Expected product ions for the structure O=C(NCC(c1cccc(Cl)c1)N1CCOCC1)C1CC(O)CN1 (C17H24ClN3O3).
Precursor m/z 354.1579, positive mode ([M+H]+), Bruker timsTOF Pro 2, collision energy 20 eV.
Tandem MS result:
mz=354.1586 int=0.789 [C17H25ClN3O3+]
mz=267.0900 int=1.000 [C13H16ClN2O2+]
mz=182.0374 int=0.145 [C9H9ClNO+]
mz=86.0602 int=0.321 [C4H8NO+]
Ion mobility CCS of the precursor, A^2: 182.7
